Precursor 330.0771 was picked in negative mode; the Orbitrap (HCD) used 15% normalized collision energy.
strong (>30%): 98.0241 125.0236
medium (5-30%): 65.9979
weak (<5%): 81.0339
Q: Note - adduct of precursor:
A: [M-H]-
Q: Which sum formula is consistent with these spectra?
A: C17H14FNO5
Q: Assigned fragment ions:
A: 98.0241 C4H4NO2-, 65.9979 C3NO-
Q: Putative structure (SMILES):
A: COC(=O)C1=C(N)Oc2cc(C)oc(=O)c2C1c1ccccc1F
